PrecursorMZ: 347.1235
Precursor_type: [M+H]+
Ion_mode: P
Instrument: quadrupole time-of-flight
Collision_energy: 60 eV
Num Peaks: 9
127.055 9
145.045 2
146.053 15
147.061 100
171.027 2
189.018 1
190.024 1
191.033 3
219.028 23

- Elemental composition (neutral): C18H19FN2O2S
- Groups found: amide; benzene ring; piperidine; thiophene; aryl fluoride
- Enter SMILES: Cc1cc(C(=O)N2CCC(C(N)=O)CC2)sc1-c1ccc(F)cc1
